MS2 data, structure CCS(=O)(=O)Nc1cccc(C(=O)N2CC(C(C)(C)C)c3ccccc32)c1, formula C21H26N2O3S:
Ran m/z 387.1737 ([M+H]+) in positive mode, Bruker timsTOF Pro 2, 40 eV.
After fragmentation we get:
	91.0430; 21 = C6H5N+
	92.0502; 28 = C6H6N+
	108.0452; 26
	119.0373; 86 = C7H5NO+
	120.0450; 128 = C7H6NO+
	160.1127; 37 = C11H14N+
	184.0438; 60 = C8H10NO2S+
	212.0382; 999 = C9H10NO3S+
	236.0949; 34 = C15H12N2O+
	237.1028; 49 = C15H13N2O+
	278.1547; 158 = C19H20NO+
	293.1653; 595 = C19H21N2O+
	294.1724; 318 = C19H22N2O+
	387.1757; 155 = C21H27N2O3S+
CCS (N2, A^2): 191.9
